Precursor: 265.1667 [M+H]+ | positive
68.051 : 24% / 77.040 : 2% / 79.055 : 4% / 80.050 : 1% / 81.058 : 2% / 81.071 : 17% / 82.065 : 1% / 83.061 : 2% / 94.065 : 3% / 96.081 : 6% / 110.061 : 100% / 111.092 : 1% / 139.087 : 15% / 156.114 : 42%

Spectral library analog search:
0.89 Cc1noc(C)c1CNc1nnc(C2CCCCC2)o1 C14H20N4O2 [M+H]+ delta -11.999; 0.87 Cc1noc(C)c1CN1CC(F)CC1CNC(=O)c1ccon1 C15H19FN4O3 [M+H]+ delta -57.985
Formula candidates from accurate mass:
C10H21FN4O3 (-1.3 ppm), C13H20N4O2 (+3.0 ppm), C11H25N2O3P (-3.2 ppm), C12H24O6 (+8.1 ppm); 8 CHNOPSFCl formulas within 10 ppm
Proposed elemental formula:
C13H20N4O2
Molecular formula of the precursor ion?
C13H21N4O2+
Structure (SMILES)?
Cc1noc(C)c1CNc1nnc(CCC(C)C)o1
Instrument:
Bruker timsTOF Pro 2
Which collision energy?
40 eV
Collision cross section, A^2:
167.4
